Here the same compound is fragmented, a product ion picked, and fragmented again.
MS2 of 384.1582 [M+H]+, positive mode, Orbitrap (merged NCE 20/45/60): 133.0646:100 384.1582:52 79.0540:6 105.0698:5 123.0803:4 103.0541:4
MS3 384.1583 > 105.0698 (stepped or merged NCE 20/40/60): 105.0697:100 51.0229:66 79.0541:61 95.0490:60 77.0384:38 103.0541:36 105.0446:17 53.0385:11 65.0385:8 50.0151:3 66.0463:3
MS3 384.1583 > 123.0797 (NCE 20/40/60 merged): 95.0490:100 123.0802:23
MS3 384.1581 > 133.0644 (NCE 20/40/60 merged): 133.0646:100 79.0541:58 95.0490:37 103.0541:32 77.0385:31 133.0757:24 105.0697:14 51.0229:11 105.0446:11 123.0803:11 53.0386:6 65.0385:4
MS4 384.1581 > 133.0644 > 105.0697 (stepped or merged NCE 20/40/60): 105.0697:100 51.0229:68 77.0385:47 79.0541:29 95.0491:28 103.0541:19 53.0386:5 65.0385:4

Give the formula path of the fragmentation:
C20H23ClN5O+ -(C12H14ClN5O)-> C8H9+
C20H23ClN5O+ -(C11H14ClN5)-> C9H9O+ -(CO)-> C8H9+
1. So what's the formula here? C20H22ClN5O
2. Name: 1-{6-CHLORO-[1,2,4]TRIAZOLO[4,3-A]PYRIDIN-3-YL}-4-(4-ETHYLBENZOYL)-1,4-DIAZEPANE
3. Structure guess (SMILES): CCc1ccc(C(=O)N2CCCN(c3nnc4ccc(Cl)cn34)CC2)cc1
